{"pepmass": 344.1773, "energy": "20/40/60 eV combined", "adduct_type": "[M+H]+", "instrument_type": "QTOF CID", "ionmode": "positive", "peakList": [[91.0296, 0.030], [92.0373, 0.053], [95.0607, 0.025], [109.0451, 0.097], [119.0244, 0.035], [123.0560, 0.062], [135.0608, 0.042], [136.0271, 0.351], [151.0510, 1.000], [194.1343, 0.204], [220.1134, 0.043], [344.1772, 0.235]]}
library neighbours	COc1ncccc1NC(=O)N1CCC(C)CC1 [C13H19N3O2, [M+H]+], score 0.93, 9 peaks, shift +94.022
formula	C19H22FN3O2
fragments	220.1134 C13H15FNO+; 194.1343 C12H17FN+; 151.0510 C7H7N2O2+; 136.0271 C6H4N2O2+; 135.0608 C9H8F+; 119.0244 C6H3N2O+; 109.0451 C7H6F+; 92.0373 C5H4N2+
diagnostic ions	109.0451 = fluorobenzyl
groups	methoxy; urea; benzene ring; pyridine; piperidine; aryl fluoride
smiles	COc1ncccc1NC(=O)N1CCC(Cc2cccc(F)c2)CC1
